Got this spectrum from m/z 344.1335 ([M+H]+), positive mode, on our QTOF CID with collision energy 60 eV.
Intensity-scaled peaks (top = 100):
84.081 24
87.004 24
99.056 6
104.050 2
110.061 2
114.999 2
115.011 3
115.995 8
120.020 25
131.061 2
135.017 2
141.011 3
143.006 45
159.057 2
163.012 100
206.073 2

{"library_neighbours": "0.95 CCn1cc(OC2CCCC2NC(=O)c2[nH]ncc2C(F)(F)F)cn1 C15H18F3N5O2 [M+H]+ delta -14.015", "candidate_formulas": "C14H16F3N5O2 (+1.8 ppm), C10H23FN5O3PS (+5.5 ppm), C11H17N7O6 (+6.4 ppm); 59 CHNOPSFCl formulas within 10 ppm", "formula": "C14H16F3N5O2", "fragments": "163.012 C5H2F3N2O+; 120.020 C5H2N3O+; 99.056 C4H7N2O+; 84.081 C5H10N+", "smiles": "N(C(=O)c1[nH]ncc1C(F)(F)F)C1CCCC1Oc1cnn(C)c1", "name": "N-[(1S,2R)-2-[(1-methyl-1H-pyrazol-4-yl)oxy]cyclopentyl]-4-(trifluoromethyl)-1H-pyrazole-5-carboxamide"}
